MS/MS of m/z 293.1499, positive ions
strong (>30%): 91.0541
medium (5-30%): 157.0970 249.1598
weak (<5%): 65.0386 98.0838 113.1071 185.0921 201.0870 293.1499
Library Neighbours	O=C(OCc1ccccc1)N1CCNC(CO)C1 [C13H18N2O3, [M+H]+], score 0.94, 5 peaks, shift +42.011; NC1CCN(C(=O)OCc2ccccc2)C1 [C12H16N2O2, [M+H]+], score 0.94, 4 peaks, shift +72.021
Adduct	[M+H]+
Candidate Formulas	C15H20N2O4 (+1.1 ppm), C13H22F2N2OS (+1.8 ppm), C12H21FN2O5 (-2.8 ppm), C9H21N6O3P (+4.6 ppm); 11 CHNOPSFCl formulas within 5 ppm
Formula	C15H20N2O4
Fragments	249.1598 C14H21N2O2+, 201.0870 C8H13N2O4+, 157.0970 C7H13N2O2+, 98.0838 C5H10N2+, 91.0541 C7H7+
Neutral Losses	CO2 (carbon dioxide) to 249.1598; C7H8 (toluene) to 201.0870
Groups	carboxylic acid; tertiary amine; carbamate; benzene ring
Smiles	O=C(O)CN1CCCN(C(=O)OCc2ccccc2)CC1
Instrument	Orbitrap ID-X
Collision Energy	NCE 15/20/30/60 merged
